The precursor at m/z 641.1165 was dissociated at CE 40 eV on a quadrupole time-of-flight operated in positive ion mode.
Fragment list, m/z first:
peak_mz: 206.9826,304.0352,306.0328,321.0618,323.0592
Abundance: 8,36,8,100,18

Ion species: [2M+H]+. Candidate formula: C13H12ClF3N2O2. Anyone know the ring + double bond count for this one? 7. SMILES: NC(=O)C1CCN(C(=O)c2cc(Cl)cc(C(F)(F)F)c2)C1. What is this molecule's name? 1-[3-chloro-5-(trifluoromethyl)benzoyl]pyrrolidine-3-carboxamide.
